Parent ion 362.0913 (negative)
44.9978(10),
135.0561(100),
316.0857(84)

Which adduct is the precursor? [M+HCOO]-
Formula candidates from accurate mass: C11H21F2NO3S2 (0.0 ppm), C16H16ClN3O2 (0.0 ppm), C15H16N3O3P (+0.5 ppm), C8H20ClN5O4S (+2.0 ppm); 24 CHNOPSFCl formulas within 5 ppm
State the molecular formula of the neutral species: C16H16ClN3O2
Putative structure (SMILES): O=C(NCCn1cnc(C2CC2)cc1=O)c1ccc(Cl)cc1
Instrument: Orbitrap ID-X
Which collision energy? NCE 20
